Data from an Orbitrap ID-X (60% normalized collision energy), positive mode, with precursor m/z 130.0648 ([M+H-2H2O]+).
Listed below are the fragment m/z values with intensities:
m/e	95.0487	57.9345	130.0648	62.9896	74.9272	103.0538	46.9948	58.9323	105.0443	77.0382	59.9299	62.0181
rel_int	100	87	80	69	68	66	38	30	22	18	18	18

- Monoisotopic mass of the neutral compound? 165.0790
- What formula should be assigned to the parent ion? C9H8N+
- Which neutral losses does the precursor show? CHN (hydrogen cyanide) to 103.0538
- Predicted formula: C9H11NO2
- Total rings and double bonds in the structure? 5
- 2D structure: O=C(O)c1cc[nH]c1C1CCC1
- Can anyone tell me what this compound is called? 2-cyclobutyl-1H-pyrrole-3-carboxylic acid
